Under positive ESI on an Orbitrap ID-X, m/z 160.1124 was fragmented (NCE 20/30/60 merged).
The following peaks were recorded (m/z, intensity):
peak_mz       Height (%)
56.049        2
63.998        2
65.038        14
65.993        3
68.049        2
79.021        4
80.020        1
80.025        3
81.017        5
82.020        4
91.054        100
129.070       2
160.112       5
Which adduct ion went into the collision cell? [M+H]+. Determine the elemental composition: C11H13N. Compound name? pargyline. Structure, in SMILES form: C#CCN(C)Cc1ccccc1.
